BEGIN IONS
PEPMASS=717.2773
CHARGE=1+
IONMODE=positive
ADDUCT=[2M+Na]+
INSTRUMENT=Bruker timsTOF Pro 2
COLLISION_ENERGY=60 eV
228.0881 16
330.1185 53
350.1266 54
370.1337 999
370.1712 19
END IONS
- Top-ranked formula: C18H19F2N3O2
- Interpreted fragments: 370.1337 C18H19F2N3NaO2+
